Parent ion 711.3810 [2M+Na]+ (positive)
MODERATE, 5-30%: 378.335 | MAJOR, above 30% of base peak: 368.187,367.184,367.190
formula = C17H24N6O2
instrument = Bruker timsTOF Pro 2
collision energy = 60 eV
ccs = 260.1
